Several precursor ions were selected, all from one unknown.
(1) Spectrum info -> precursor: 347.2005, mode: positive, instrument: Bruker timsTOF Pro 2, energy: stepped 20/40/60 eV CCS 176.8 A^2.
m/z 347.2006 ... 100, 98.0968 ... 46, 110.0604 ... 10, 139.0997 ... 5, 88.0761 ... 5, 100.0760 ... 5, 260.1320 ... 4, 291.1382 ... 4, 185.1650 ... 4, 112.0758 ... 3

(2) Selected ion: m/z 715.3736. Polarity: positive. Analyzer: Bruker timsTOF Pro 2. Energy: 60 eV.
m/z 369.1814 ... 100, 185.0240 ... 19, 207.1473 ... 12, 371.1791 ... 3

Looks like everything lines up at 346.1932 from 347.2005 as [M+H]+, 346.1922 from 715.3736 as [2M+Na]+ neutral.
Formula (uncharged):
C16H30N2O4S
Label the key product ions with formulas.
from the [2M+Na]+ precursor, 369.1814 C16H30N2NaO4S+; 207.1473 C10H20N2NaO+; 185.0240 C6H10NaO3S+
Structure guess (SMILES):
CCC1CN(C(=O)CS(=O)(=O)CC(C)C)CC1N1CCOCC1
